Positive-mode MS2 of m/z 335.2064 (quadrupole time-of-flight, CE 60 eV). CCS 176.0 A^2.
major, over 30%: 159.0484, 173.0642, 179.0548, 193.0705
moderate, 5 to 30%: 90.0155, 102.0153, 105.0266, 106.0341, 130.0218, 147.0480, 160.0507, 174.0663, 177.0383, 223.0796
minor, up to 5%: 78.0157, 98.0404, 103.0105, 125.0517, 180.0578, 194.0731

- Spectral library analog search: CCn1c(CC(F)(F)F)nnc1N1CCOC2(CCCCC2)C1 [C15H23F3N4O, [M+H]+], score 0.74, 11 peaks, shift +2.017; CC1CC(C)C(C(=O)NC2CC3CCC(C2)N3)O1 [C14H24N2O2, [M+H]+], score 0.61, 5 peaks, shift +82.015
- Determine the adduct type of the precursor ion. [M+H]+
- Candidate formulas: C11H27N8O2P (-1.0 ppm), C15H25F3N4O (+3.2 ppm), C15H31N2O4P (-9.0 ppm); 22 CHNOPSFCl formulas within 10 ppm
- Which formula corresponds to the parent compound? C15H25F3N4O
- Structure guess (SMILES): CC(C)Cn1c(CC(F)(F)F)nnc1N1CCOC(C(C)C)C1
- State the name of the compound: 4-[4-(2-methylpropyl)-5-(2,2,2-trifluoroethyl)-4H-1,2,4-triazol-3-yl]-2-(propan-2-yl)morpholine
